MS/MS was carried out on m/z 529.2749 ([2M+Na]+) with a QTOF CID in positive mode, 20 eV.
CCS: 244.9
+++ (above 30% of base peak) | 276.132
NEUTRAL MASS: 253.1426
FORMULA: C12H19N3O3
